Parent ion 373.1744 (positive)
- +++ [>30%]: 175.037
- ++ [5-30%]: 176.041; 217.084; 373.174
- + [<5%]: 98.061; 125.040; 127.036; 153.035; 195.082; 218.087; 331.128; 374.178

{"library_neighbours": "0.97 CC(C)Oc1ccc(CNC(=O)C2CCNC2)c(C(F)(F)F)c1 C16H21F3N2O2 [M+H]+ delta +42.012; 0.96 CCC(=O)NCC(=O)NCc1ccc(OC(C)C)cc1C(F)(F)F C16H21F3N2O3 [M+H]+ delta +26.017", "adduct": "[M+H]+", "neutral_mass": "372.1661", "formula": "C18H23F3N2O3", "fragments": "217.084 C11H12F3O+, 175.037 C8H6F3O+, 98.061 C5H8NO+", "smiles": "CC(C)Oc1ccc(CNC(=O)CC2CCCC(=O)N2)c(C(F)(F)F)c1", "name": "2-(6-oxopiperidin-2-yl)-N-{[4-(propan-2-yloxy)-2-(trifluoromethyl)phenyl]methyl}acetamide", "instrument": "Bruker timsTOF Pro 2", "collision_energy": "stepped 20/40/60 eV", "ccs": "196.5"}
